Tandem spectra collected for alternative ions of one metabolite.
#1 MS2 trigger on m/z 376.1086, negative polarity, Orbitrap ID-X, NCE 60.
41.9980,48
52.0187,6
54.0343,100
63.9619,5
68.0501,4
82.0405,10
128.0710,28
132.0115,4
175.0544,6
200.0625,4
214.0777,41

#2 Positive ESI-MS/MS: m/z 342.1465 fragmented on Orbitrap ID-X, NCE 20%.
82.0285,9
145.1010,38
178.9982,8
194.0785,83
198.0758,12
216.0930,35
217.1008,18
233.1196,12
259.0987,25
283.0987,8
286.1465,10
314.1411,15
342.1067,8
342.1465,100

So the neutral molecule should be 341.1392 from 376.1086 as [M+Cl]-; 341.1392 from 342.1465 as [M+H]+.
{"formula": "C16H16FN7O", "fragments": "from the [M+H]+ precursor, 259.0987 C13H12FN4O+, 233.1196 C12H14FN4+, 217.1008 C12H12FN3+, 216.0930 C12H11FN3+, 82.0285 C4H4NO+", "smiles": "Cn1nncc1C(=O)NC1CCc2nnc(-c3ccc(F)cc3)n2C1"}
